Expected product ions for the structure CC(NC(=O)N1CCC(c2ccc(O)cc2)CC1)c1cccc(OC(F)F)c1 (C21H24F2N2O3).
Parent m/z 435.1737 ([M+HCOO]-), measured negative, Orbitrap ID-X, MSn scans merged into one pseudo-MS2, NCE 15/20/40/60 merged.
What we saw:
# STRONG, >30%
44.998 176.108 [C11H14NO-] 389.168 [C21H23F2N2O3-]
# MEDIUM, 5-30%
119.050 [C8H7O-] 132.058 [C9H8O-]
# WEAK, <5%
162.056 [C9H8NO2-] 369.162 [C21H22FN2O3-] 339.171 [C20H23N2O3-] 106.043 [C7H6O-] 349.155 [C21H21N2O3-]
